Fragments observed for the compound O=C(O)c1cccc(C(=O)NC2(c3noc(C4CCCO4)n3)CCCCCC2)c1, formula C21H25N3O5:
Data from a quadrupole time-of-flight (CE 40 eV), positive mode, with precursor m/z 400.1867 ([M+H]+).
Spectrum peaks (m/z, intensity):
71.0502 (int. 3) (C4H7O+), 95.0865 (int. 7) (C7H11+), 120.0816 (int. 2) (C8H10N+), 121.0292 (int. 8) (C7H5O2+), 137.1084 (int. 27) (C8H13N2+), 149.0241 (int. 100) (C8H5O3+), 166.0510 (int. 7) (C8H8NO3+), 235.1452 (int. 8) (C13H19N2O2+)
